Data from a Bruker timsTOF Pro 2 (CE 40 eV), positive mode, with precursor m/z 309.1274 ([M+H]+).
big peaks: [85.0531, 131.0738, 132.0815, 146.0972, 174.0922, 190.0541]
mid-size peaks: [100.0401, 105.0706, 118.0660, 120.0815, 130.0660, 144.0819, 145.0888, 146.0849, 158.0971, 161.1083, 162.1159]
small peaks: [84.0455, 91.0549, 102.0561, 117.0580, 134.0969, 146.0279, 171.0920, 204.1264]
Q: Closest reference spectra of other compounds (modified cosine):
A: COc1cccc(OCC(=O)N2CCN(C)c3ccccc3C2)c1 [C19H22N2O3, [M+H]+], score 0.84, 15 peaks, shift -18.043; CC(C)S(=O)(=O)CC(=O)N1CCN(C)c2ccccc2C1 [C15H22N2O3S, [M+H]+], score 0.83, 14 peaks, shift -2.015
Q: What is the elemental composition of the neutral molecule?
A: C15H20N2O3S
Q: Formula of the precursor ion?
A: C15H21N2O3S+
Q: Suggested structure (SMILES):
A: CN1CCN(C(=O)CS(=O)(=O)C2CC2)Cc2ccccc21
